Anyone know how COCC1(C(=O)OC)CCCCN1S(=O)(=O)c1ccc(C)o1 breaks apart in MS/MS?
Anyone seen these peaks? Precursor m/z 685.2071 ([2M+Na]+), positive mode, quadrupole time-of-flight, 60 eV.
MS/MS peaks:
150.0894 | 2 "C7H13NNaO+"
164.0685 | 29 "C7H11NNaO2+"
208.0940 | 6 "C9H15NNaO3+"
354.0985 | 100 "C14H21NNaO6S+"
